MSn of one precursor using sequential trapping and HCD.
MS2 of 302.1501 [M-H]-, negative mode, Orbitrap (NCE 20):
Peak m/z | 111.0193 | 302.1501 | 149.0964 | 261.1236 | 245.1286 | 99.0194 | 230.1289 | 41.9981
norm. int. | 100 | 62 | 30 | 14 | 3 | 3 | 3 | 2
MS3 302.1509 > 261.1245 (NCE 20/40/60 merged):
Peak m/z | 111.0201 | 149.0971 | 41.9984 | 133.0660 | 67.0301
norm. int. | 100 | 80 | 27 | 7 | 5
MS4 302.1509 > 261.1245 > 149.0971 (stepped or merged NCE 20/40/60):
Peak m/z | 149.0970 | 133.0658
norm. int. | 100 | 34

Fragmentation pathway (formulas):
C16H20N3O3- -(C2H3N)-> C14H17N2O3- -(C4H4N2O2)-> C10H13O-
1. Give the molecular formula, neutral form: C16H21N3O3
2. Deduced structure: Cc1nonc1NC(=O)C(C)Oc1ccc(C(C)(C)C)cc1
